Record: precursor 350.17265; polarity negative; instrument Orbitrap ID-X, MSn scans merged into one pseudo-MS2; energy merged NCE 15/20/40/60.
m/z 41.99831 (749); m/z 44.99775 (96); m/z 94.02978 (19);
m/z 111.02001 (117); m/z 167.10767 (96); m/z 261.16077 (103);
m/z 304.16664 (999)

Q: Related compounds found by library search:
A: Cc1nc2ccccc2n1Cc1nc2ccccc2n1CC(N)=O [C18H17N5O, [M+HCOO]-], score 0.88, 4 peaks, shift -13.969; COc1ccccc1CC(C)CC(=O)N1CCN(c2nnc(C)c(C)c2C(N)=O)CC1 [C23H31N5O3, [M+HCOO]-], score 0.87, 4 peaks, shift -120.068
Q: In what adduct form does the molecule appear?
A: [M+HCOO]-
Q: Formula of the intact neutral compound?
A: C16H23N3O3
Q: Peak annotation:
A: 304.16664 C16H22N3O3-; 111.02001 C4H3N2O2-; 41.99831 CNO-
Q: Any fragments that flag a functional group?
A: 41.99831 = cyanate
Q: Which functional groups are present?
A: amide, pyrimidine
Q: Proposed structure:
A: O=C(NCCn1ccc(=O)[nH]c1=O)C1CC1C1CCCCC1
